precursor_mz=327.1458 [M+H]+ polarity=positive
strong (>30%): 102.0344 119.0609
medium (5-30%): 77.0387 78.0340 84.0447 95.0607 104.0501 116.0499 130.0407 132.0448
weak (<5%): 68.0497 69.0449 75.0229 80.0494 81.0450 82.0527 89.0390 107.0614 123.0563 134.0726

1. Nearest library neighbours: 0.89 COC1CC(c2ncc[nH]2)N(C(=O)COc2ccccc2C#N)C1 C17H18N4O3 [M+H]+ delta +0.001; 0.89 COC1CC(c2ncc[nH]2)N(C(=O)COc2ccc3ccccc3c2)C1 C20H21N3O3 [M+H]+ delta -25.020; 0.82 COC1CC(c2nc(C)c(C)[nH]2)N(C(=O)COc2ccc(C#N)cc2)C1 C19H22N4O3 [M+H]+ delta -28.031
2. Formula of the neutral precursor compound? C17H18N4O3
3. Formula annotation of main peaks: 119.0609 C7H7N2+, 102.0344 C7H4N+, 95.0607 C5H7N2+
4. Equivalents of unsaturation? 11
5. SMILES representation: COC1CC(c2ncc[nH]2)N(C(=O)COc2ccc(C#N)cc2)C1
6. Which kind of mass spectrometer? Bruker timsTOF Pro 2
7. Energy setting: 60 eV
8. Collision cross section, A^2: 176.2
